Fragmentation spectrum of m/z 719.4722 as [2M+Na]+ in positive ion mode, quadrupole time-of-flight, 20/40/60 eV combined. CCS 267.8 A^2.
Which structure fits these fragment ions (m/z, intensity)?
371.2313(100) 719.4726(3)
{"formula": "C20H32N2O3", "fragments": "371.2313 C20H32N2NaO3+", "rdbe": "6"}
